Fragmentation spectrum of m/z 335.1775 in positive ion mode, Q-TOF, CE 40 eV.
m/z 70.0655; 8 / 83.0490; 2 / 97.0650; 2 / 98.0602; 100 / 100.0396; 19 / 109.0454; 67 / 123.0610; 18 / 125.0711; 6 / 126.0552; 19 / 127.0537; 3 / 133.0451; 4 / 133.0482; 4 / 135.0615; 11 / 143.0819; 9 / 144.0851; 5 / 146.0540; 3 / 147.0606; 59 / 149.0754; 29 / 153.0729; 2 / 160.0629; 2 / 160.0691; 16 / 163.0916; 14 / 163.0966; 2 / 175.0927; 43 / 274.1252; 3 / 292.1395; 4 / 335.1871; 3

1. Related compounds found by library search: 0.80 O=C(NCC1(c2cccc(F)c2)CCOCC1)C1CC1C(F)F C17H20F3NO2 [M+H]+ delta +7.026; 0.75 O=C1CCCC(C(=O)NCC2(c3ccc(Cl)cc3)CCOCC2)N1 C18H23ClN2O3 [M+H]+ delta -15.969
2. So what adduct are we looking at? [M+H]+
3. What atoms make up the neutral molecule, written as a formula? C18H23FN2O3
4. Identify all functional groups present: amide, lactam, benzene ring, aryl fluoride
5. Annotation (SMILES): c1(F)cccc(C2(CNC(=O)C3CC(=O)N(C)C3)CCOCC2)c1
6. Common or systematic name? N-{[4-(3-fluorophenyl)oxan-4-yl]methyl}-1-methyl-5-oxopyrrolidine-3-carboxamide
